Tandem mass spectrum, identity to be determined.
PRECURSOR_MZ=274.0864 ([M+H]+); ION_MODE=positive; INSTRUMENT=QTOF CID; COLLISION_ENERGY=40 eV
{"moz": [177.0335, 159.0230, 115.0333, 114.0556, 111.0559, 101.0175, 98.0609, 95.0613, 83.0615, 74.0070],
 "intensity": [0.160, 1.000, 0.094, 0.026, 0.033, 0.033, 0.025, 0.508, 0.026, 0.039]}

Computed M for [M+H]+: 274.0864 - 1.0073 = 273.0791
Exam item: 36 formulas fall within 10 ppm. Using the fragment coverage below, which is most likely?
C8H9F2N7O2 +2.0 ppm, 83%
C10H15N3O4S +2.9 ppm, 100%
C8H17FNO6P +5.0 ppm, 69%
C11H8FN7O +6.2 ppm, 90%
C10H15N3O4S accounts for m/z 115.0333 as C4H7N2S+, something the runner-up C11H8FN7O cannot do.
Looks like C10H15N3O4S is the answer: fragments fit, +2.9 ppm, RDBE 5.
Identify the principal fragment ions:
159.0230 C5H7N2O2S+, loss of C5H9NO2
115.0333 C4H7N2S+, loss of C6H9NO4
101.0175 C3H5N2S+, loss of C7H11NO4
95.0613 C5H7N2+, loss of C5H9NO4S
74.0070 C2H4NS+, loss of C8H12N2O4
The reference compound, Cc1nc(S(=O)(=O)N2CCC(C(=O)O)C2)cn1C, has the formula C10H15N3O4S.
